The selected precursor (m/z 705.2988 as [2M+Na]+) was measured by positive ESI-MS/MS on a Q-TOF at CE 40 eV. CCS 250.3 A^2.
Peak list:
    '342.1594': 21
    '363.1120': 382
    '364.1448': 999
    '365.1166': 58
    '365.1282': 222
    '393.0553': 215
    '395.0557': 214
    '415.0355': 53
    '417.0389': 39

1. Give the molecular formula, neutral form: C16H21F2N3O3
2. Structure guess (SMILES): O=C(NC1CCC(F)(F)CC1)N1CCN(C(=O)c2ccco2)CC1
